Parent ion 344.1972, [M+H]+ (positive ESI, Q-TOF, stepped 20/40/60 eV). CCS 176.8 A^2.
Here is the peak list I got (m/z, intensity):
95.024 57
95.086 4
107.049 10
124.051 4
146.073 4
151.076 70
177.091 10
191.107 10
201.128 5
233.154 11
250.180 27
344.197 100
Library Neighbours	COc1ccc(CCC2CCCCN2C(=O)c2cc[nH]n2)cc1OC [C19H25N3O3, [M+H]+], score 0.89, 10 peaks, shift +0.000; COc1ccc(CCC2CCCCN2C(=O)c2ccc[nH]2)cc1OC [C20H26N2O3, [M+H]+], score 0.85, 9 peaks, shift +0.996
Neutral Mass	343.1896
Formula	C19H25N3O3
Fragments	250.180 C15H24NO2+; 151.076 C9H11O2+; 95.024 C4H3N2O+
Smiles	COc1ccc(CCC2CCCCN2C(=O)c2cnc[nH]2)cc1OC
Name	2-[2-(3,4-dimethoxyphenyl)ethyl]-1-(1H-imidazole-5-carbonyl)piperidine
